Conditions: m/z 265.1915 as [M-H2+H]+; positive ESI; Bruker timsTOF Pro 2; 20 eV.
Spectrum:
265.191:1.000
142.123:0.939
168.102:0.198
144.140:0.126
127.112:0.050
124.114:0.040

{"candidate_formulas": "C8H26N8S (-0.9 ppm), C15H26N2O2 (+1.7 ppm), C12H27FN2O3 (-2.6 ppm), C10H27ClN6 (+4.9 ppm), C8H23FN8O (+7.5 ppm)", "formula": "C15H26N2O2", "precursor_ion": "C15H25N2O2+", "smiles": "CC(C)C1OCCC1CNC(=O)NC1CC=CCC1"}
